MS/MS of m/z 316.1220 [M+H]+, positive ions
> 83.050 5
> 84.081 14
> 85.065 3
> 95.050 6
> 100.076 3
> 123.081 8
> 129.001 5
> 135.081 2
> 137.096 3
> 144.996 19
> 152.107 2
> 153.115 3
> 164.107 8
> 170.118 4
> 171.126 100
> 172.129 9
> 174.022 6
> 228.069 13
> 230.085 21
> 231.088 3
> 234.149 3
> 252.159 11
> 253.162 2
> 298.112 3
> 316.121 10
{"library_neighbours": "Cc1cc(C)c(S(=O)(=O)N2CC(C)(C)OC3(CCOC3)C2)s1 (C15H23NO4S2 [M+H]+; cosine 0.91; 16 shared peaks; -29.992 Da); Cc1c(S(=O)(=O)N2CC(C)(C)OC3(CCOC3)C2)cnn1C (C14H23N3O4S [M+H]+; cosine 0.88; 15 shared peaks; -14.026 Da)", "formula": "C14H21NO5S", "smiles": "Cc1ccc(S(=O)(=O)N2CC(C)(C)OC3(CCOC3)C2)o1", "instrument": "Bruker timsTOF Pro 2", "collision_energy": "20 eV", "ccs": "170.4"}
